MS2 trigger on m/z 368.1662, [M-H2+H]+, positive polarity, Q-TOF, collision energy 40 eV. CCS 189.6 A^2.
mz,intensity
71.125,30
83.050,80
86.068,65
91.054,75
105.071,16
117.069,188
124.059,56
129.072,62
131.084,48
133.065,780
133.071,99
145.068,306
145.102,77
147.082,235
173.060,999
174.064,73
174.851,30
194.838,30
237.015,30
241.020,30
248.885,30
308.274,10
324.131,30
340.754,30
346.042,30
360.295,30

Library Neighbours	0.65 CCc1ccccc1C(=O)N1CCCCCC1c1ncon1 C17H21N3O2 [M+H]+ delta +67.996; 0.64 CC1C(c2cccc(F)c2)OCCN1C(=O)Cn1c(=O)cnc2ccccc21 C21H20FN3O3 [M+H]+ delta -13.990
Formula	C22H24FNO3
Precursor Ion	C22H23FNO3+
Rdbe	11
Smiles	c1c(F)cccc1N(C(=O)CC1OCCc2ccccc21)C1CCOCC1
Name	2-(3,4-dihydro-1H-2-benzopyran-1-yl)-N-(3-fluorophenyl)-N-(oxan-4-yl)acetamide
